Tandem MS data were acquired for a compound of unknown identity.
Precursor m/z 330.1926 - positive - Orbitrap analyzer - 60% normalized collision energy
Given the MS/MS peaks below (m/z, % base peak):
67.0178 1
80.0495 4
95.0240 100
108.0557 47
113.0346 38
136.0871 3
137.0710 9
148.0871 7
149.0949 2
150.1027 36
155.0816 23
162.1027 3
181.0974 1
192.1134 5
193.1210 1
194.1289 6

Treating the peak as [M+H]+ leaves a neutral of 330.1926 - 1.0073 = 329.1853 Da.
13 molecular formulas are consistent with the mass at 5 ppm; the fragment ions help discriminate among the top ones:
C17H23N5O2 +0.5 ppm, 100%
C14H24FN5O3 -3.0 ppm, 100%
C15H28N3O3P -4.6 ppm, 100%
Tie-break: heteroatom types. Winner C17H23N5O2 (+0.5 ppm, RDBE 9); runner-up C14H24FN5O3 needs more element kinds.
How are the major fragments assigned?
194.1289 C10H16N3O+, loss of C7H8N2O
192.1134 C10H14N3O+, loss of C7H10N2O
150.1027 C8H12N3+, loss of C9H12N2O2
148.0871 C8H10N3+, loss of C9H14N2O2
137.0710 C7H9N2O+, loss of C10H15N3O
108.0557 C5H6N3+, loss of C12H18N2O2
95.0240 C4H3N2O+, loss of C13H21N3O
Likely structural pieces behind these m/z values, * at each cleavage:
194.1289 *N(C)c1ccc(N2CCOCC2)nc1
192.1134 *N(C)c1ccc(N2CCOCC2)nc1
137.0710 *C(=O)c1ccn(C(C)C)n1
95.0240 *C(=O)c1ccn(*)n1
Match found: C17H23N5O2 / CC(C)n1ccc(C(=O)N(C)c2ccc(N3CCOCC3)nc2)n1
